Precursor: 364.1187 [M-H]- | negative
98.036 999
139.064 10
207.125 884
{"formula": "C16H20ClN5O3", "smiles": "Cn1c(C2C(C3CC3)CCN2C(=O)NCc2ccc(Cl)o2)n[nH]c1=O", "instrument": "Bruker timsTOF Pro 2", "collision_energy": "40 eV", "ccs": "187.7"}
